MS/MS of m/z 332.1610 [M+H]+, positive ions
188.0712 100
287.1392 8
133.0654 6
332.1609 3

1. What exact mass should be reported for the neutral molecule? 331.1532
2. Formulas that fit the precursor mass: C17H21N3O4 (+1.6 ppm), C15H23F2N3OS (+2.2 ppm), C15H18FN7O (-5.9 ppm); 43 CHNOPSFCl formulas within 10 ppm
3. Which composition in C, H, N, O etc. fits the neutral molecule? C17H21N3O4
4. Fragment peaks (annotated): 287.1392 C16H19N2O3+; 188.0712 C11H10NO2+
5. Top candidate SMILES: c1(-c2cnc(CN3CC(OC)CC3C(N)=O)o2)ccc(OC)cc1
6. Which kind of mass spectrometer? Bruker timsTOF Pro 2
7. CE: 20 eV
8. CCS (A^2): 181.4
